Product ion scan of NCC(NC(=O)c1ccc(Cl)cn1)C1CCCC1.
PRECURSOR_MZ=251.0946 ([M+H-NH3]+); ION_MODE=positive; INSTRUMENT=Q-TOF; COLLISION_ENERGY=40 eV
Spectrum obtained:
111.9957 (100, C5H3ClN+), 139.0068 (52, C6H4ClN2+), 140.0046 (29)
